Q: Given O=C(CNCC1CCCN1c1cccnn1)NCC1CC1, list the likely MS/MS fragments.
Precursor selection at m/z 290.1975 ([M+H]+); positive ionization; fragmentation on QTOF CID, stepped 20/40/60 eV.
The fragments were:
strong (>30%): 162.1032 [C9H12N3+]
medium (5-30%): 108.0560 [C5H6N3+] 120.0560 [C6H6N3+] 134.0720 [C7H8N3+] 290.1978 [C15H24N5O+]
